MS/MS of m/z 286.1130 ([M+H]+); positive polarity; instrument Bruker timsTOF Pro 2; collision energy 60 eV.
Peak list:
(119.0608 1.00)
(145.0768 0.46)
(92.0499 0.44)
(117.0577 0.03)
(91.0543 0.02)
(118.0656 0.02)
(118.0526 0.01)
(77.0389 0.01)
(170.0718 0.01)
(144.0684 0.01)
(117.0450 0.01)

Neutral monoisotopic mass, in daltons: 285.1048. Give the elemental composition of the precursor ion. C14H16N5S+. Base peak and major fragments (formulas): 145.0768 C9H9N2+, 119.0608 C7H7N2+. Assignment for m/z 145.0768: C9H9N2+. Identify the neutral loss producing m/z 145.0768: C5H7N3S. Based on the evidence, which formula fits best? C14H15N5S. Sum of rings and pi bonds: 10. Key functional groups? aniline nitrogen, thioether, pyridine, imidazole, pyrimidine. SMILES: Cc1cc(N)nc(SCc2cn3cccc(C)c3n2)n1.
